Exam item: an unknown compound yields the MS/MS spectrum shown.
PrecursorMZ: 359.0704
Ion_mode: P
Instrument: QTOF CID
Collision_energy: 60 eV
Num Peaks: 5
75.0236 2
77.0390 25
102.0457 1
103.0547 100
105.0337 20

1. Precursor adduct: [M+H]+
2. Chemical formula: C17H14N2O5S
3. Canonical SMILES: NS(=O)(=O)c1ccc(C(=O)OCc2ncc(-c3ccccc3)o2)cc1
